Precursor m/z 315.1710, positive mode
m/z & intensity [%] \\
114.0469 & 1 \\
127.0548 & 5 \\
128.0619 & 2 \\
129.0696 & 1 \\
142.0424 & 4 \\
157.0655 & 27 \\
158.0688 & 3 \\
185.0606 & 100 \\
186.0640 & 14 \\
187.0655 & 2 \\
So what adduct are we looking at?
[M+H]+
So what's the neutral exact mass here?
314.1630
Which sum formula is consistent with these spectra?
C18H22N2O3
Exercise: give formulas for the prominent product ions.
185.0606 C12H9O2+, 157.0655 C11H9O+, 127.0548 C10H7+
Please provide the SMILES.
c1ccc2c(OC)ccc(C(=O)NCC3(N)CCOCC3)c2c1
Assigned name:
N-[(4-aminooxan-4-yl)methyl]-4-methoxynaphthalene-1-carboxamide
Instrument:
Bruker timsTOF Pro 2
Energy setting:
40 eV
CCS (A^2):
179.1
